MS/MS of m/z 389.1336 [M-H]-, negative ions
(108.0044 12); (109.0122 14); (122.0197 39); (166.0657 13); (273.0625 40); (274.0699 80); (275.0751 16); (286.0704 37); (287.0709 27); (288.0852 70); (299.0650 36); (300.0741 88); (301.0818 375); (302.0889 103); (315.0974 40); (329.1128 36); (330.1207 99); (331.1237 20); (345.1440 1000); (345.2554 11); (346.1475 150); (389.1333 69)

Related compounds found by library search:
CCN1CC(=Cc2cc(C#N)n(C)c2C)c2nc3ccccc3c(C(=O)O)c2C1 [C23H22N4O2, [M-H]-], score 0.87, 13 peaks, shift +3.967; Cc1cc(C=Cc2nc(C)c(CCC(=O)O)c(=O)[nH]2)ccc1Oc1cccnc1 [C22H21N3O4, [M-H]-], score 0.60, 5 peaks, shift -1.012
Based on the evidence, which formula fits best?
C23H22N2O2S
Top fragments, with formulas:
345.1440 C22H21N2S-; 330.1207 C21H18N2S-; 301.0818 C19H13N2S-; 300.0741 C19H12N2S-; 274.0699 C18H12NS-
Groups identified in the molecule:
carboxylic acid; tertiary amine; thioether; benzene ring; pyridine
Report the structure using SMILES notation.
CCN1CC(=Cc2ccc(SC)cc2)c2nc3ccccc3c(C(=O)O)c2C1
MS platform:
Bruker timsTOF Pro 2
Collision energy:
stepped 20/40/60 eV
Collision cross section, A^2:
207.4
